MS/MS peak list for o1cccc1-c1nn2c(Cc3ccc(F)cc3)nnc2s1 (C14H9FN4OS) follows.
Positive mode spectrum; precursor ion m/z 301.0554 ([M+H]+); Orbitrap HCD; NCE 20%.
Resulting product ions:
strong (>30%): 301.055 [C14H10FN4OS+]
medium (5-30%): 107.023
weak (<5%): 109.044 [C7H6F+] 166.007
